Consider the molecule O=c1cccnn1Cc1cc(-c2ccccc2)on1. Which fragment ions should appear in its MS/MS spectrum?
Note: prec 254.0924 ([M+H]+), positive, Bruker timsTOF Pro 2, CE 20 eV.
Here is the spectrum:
81.0457	6	C4H5N2+
103.0549	7
105.0340	23
109.0401	100	C5H5N2O+
158.0605	12	C10H8NO+
226.0984	92	C13H12N3O+
254.0932	29	C14H12N3O2+
CCS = 154.1
